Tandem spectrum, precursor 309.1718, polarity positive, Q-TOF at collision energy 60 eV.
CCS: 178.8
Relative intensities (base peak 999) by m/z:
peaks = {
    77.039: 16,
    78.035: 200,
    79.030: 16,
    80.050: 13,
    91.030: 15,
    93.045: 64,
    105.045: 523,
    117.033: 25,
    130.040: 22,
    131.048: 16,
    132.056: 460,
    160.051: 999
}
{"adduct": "[M+H]+", "neutral_mass": "308.1637", "precursor_ion": "C18H21N4O+", "fragments": "160.051 C8H6N3O+, 132.056 C7H6N3+", "formula": "C18H20N4O", "rdbe": "11", "groups": "amide; benzene ring; pyrazole; pyrimidine", "smiles": "CCc1ccc(NC(=O)c2cnn3ccc(C)nc23)cc1CC"}
